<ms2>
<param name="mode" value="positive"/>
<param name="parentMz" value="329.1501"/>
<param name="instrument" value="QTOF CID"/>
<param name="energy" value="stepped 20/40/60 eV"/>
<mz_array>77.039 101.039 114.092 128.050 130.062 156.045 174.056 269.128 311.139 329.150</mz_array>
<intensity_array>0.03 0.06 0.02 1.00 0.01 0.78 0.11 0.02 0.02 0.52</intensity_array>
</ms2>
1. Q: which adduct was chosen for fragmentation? [M+H]+
2. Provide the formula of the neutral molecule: C18H20N2O4
3. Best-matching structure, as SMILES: O=C(O)CCN(CC1CCCO1)C(=O)c1cncc2ccccc12
4. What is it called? 3-[1-(isoquinolin-4-yl)-N-[(oxolan-2-yl)methyl]formamido]propanoic acid
